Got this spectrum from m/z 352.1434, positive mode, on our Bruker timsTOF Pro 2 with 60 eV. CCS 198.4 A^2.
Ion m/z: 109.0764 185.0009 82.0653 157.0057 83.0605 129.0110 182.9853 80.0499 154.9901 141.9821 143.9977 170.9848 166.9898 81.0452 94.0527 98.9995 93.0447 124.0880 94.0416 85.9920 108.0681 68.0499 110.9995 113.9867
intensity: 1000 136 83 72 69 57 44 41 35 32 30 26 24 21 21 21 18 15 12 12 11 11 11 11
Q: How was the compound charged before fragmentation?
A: [M+H]+
Q: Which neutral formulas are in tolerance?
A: C9H20F3N5O6 (-1.3 ppm), C14H25NO7S (+2.7 ppm), C11H24ClF2N3O5 (-3.2 ppm), C17H22ClN3O3 (+3.3 ppm), C13H20F3N5OS (+5.9 ppm); 65 CHNOPSFCl formulas within 10 ppm
Q: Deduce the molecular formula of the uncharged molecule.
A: C17H22ClN3O3
Q: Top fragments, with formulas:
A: 185.0009 C8H6ClO3+; 157.0057 C7H6ClO2+; 109.0764 C6H9N2+
Q: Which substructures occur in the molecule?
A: amide; methoxy; benzene ring; pyrazole; aryl chloride
Q: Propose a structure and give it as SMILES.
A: CCCOc1c(Cl)cc(C(=O)NC(C)c2cnn(C)c2)cc1OC
